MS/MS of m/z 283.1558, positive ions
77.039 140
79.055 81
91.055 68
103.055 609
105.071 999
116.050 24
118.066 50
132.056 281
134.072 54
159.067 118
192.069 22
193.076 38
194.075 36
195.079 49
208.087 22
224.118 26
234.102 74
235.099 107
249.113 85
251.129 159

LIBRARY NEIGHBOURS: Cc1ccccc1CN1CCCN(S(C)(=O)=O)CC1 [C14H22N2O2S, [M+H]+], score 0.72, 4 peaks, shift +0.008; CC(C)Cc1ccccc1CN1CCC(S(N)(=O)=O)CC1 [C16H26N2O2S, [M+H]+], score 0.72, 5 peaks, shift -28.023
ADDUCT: [M+H]+
FORMULA: C16H18N4O
NEUTRAL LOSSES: CH4O (methanol) to 251.129
DIAGNOSTIC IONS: 91.055 = benzyl/tropylium; 77.039 = phenyl
SMILES: COCc1ccccc1CNc1nnc(C)c(C)c1C#N
NAME: 3-({[2-(methoxymethyl)phenyl]methyl}amino)-5,6-dimethylpyridazine-4-carbonitrile
INSTRUMENT: Bruker timsTOF Pro 2
COLLISION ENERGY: 40 eV
CCS: 165.3
